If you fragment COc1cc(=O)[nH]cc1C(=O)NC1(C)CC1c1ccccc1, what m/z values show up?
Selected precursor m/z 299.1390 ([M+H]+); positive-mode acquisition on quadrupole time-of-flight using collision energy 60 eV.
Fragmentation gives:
strong (>30%): 91.0549 [C7H7+] 94.0294 [C5H4NO+] 95.0374 [C5H5NO+] 106.0294 [C6H4NO+] 108.0455 [C6H6NO+] 124.0401 [C6H6NO2+]
medium (5-30%): 78.0348 [C5H4N+] 92.9981 [C5HO2+] 93.0219 [C5H3NO+] 96.0453 [C5H6NO+] 115.0550 [C9H7+] 116.0619 [C9H8+] 119.0250 [C6H3N2O+] 128.0623 [C10H8+] 129.0707 [C10H9+] 137.0356 [C6H5N2O2+] 151.0529 152.0349 [C7H6NO3+] 152.0623 165.0684
